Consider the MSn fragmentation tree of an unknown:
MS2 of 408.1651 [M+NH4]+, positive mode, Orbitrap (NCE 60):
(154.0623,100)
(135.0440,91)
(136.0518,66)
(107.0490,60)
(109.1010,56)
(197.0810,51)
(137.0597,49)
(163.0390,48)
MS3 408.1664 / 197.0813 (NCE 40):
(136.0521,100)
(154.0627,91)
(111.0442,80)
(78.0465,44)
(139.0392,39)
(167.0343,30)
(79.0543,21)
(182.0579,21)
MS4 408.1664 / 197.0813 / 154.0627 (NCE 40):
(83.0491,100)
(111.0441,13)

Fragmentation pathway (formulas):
C20H26NO8+, minus C10H13NO4 gives C10H13O4+, minus C2H3O gives C8H10O3+
formula: C20H22O8
np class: Shikimates and Phenylpropanoids; Lignans; Dibenzocyclooctadienes lignans
smiles: COC1=C(OC)C(=O)C(C2COc3c(cc(OC)c(OC)c3OC)C2)=CC1=O
name: Abruquinone b
reported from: Abrus precatorius
